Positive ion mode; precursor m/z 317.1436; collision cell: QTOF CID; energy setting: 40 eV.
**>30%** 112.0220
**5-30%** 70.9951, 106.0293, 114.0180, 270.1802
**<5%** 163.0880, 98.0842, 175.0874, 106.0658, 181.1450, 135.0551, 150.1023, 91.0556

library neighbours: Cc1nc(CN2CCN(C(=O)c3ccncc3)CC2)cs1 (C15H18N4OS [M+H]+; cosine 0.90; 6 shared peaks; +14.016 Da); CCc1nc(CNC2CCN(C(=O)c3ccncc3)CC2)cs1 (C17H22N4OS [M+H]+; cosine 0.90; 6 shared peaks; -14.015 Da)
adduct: [M+H]+
neutral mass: 316.1358
candidate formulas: C16H20N4OS (+1.7 ppm), C9H17FN10S (+6.6 ppm), C9H21FN4O7 (-9.8 ppm); 43 CHNOPSFCl formulas within 10 ppm
formula: C16H20N4OS
fragments: 163.0880 C9H11N2O+, 112.0220 C5H6NS+, 106.0293 C6H4NO+
smiles: Cc1nc(CN2CCCN(C(=O)c3ccncc3)CC2)cs1
